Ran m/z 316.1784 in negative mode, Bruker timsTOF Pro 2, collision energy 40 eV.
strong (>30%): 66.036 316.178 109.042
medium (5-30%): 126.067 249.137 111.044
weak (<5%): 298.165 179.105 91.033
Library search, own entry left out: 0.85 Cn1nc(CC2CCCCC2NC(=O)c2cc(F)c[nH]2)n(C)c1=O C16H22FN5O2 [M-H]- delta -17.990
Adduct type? [M-H]-
Which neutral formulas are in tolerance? C8H25ClFN9O (+0.7 ppm), C16H23N5O2 (+1.6 ppm), C15H28ClN3O2 (-4.2 ppm); 15 CHNOPSFCl formulas within 10 ppm
Provide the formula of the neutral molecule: C16H23N5O2
Which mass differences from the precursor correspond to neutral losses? H2O (water) to 298.165
Please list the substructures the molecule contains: amide
Structural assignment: Cn1nc(CC2CCCCC2NC(=O)c2ccc[nH]2)n(C)c1=O
